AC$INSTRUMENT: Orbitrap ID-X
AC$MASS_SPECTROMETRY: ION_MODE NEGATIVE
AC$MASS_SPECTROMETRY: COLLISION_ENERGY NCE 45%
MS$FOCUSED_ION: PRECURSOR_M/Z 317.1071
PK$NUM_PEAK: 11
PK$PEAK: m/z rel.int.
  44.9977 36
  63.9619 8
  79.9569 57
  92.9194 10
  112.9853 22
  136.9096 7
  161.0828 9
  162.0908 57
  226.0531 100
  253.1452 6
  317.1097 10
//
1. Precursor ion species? [M-H]-
2. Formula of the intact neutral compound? C15H18N4O2S
3. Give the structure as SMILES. O=S(=O)(Cc1ccccc1)Nc1cnc(N2CCCC2)nc1
